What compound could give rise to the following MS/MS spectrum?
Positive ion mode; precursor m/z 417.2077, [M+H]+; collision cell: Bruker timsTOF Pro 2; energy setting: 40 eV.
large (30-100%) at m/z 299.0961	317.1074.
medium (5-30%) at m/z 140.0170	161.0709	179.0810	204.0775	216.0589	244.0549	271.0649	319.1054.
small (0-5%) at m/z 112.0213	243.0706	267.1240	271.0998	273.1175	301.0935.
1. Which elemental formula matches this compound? C20H28N6O2S
2. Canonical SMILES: N1(C(=O)c2cnn3c2CC(CNC(=O)c2cnc(CC)s2)CC3)CCN(C)CC1
